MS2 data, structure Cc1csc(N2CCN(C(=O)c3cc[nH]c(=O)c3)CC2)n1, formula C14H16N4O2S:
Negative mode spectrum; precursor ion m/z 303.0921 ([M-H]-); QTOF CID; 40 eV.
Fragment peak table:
m/e	I(rel)
94.0297	76
113.0166	4
139.0343	10
149.0738	3
162.0313	5
163.0510	100
231.0944	5
303.0925	13
